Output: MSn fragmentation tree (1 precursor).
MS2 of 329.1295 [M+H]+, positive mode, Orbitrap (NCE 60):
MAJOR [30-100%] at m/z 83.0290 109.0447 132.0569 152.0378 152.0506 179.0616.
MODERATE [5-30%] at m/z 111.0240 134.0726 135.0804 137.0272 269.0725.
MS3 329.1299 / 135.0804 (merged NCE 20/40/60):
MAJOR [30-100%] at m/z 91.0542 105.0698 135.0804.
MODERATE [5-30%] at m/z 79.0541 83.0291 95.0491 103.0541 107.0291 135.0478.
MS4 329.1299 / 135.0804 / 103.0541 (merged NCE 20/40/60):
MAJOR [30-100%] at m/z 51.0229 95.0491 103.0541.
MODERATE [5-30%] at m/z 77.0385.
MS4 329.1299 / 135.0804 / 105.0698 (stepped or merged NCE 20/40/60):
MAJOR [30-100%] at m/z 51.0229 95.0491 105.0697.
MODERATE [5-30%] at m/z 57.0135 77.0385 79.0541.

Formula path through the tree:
C18H18FN2O3+, minus C9H7FN2O2 gives C9H11O+, minus CH4O gives C8H7+
C18H18FN2O3+, minus C9H7FN2O2 gives C9H11O+, minus CH2O gives C8H9+
{"formula": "C18H17FN2O3", "smiles": "c1cc(C2CN(c3nc4ccc(F)cc4o3)CCO2)ccc1OC"}
